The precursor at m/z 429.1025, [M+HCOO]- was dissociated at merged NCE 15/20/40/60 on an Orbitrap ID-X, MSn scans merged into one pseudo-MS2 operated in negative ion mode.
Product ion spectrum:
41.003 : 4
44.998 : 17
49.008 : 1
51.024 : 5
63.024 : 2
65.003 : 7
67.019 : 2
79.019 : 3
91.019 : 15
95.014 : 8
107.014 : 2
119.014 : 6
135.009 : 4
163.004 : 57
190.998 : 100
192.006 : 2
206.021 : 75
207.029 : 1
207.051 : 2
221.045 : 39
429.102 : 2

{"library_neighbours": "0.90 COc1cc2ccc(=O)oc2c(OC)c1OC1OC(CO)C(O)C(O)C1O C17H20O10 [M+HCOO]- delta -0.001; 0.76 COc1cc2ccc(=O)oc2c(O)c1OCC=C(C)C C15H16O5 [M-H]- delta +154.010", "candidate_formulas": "C16H21ClF4N2S (-1.9 ppm), C10H21Cl2F3N6O2 (-3.2 ppm), C17H20O10 (-3.5 ppm); 83 CHNOPSFCl formulas within 5 ppm", "formula": "C17H20O10", "class": "Coumarin glycosides", "np_class": "Shikimates and Phenylpropanoids; Coumarins", "smiles": "C1(Oc2c(OC)c(OC)cc3ccc(=O)oc23)OC(CO)C(O)C(O)C1O", "name": "6,7-dimethoxy-8-[(2S,3R,4S,5S,6R)-3,4,5-trihydroxy-6-(hydroxymethyl)oxan-2-yl]oxychromen-2-one", "reported_from": "Salsola laricifolia"}
